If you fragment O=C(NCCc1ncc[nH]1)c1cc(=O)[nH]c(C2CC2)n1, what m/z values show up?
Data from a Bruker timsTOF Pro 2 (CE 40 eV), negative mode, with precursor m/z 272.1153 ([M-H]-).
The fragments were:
66.0345 128
133.0399 49
134.0489 20
135.0565 999
136.0516 35
160.0538 21
178.0626 65
190.0637 48
CCS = 165.9
